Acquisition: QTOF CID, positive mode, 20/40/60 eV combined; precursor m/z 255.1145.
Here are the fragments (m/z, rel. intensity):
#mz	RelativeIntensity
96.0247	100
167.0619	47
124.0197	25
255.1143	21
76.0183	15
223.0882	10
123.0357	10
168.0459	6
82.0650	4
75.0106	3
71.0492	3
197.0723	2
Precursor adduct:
[M+H]+
neutral_monoisotopic_mass:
254.1067
Annotation, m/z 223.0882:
C11H12FN2O2+
Formula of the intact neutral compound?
C12H15FN2O3
Structural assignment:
COCC1CN(C(=O)c2ccc(F)cn2)CCO1
Which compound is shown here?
4-(5-fluoropyridine-2-carbonyl)-2-(methoxymethyl)morpholine
